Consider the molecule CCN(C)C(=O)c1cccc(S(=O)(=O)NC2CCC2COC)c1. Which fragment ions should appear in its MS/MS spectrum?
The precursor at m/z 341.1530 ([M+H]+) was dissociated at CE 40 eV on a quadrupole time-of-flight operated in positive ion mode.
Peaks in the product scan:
| m/z | rel. int. |
|---|---|
| 162.0918 | 999 |
| 163.0994 | 535 |
| 147.0684 | 390 |
| 105.0703 | 331 |
| 184.0075 | 242 |
| 105.0342 | 198 |
| 67.0552 | 158 |
| 134.0970 | 152 |
